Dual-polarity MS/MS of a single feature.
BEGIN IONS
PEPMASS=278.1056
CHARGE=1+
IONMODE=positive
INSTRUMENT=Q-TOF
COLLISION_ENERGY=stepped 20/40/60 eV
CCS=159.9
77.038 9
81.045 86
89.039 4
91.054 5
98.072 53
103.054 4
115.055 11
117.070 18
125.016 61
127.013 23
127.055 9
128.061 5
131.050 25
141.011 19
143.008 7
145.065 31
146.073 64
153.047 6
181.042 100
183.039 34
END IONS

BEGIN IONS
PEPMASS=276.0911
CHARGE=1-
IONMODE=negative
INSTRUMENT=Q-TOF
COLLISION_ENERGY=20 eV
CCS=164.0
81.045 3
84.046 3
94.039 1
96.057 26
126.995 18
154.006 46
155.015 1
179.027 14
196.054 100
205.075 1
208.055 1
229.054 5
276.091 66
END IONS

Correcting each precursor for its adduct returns 277.0983 from 278.1056 as [M+H]+; 277.0984 from 276.0911 as [M-H]-.
What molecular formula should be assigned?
C14H16ClN3O
Major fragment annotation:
from the [M+H]+ precursor, 181.042 C10H10ClO+; 145.065 C10H9O+; 125.016 C7H6Cl+; 98.072 C4H8N3+; 81.045 C4H5N2+
Structure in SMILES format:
Clc1ccc2c(c1)OCCCC2NCc1ncc[nH]1
